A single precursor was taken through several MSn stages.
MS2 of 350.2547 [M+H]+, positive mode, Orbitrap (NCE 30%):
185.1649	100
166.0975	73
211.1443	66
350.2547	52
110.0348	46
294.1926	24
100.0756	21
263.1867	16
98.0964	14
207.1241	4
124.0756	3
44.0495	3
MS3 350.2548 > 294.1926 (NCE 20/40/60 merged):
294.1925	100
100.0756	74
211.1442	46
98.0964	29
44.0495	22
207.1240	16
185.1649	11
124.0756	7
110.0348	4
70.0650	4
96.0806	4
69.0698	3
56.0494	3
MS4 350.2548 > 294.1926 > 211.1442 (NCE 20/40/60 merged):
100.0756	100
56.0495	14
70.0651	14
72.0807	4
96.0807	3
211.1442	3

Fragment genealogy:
C18H32N5O2+ -(C4H8)-> C14H24N5O2+ -(C3H5N3)-> C11H19N2O2+
formula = C18H31N5O2
smiles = CC(C)(C)n1cc(NC(=O)N2CCCC(CN3CCOCC3)C2)cn1
